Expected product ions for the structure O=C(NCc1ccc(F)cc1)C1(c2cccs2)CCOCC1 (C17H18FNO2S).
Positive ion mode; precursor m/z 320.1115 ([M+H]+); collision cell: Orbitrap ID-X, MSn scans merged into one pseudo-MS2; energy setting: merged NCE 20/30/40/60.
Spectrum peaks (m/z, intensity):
Tall, above 30% of base peak:
83.0290 97.0105 [C5H5S+] 109.0105 [C6H5S+] 109.0447 [C7H6F+] 137.0418 [C8H9S+] 167.0525 [C9H11OS+]
Medium, 5-30%:
65.0385 [C5H5+] 123.0261 [C7H7S+]
